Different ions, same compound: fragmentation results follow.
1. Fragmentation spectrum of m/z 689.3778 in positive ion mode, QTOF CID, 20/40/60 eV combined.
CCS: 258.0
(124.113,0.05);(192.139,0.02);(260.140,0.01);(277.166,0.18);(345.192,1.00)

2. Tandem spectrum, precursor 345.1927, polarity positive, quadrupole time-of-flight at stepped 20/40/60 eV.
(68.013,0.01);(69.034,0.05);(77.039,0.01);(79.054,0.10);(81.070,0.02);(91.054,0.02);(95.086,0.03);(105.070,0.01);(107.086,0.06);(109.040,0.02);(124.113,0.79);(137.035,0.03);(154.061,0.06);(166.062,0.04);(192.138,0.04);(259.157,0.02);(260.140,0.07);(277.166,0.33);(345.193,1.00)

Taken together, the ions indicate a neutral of 344.1853 from 689.3778 as [2M+H]+, 344.1854 from 345.1927 as [M+H]+.
Candidate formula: C18H24N4O3
Formula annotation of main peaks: from the [2M+H]+ precursor, 345.192 C18H25N4O3+; 277.166 C14H21N4O2+; 124.113 C8H14N+
Best-matching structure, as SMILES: Cc1nc(C(=O)NCC2CC3CCC(C2)N3C(=O)C2CC2)cc(=O)[nH]1
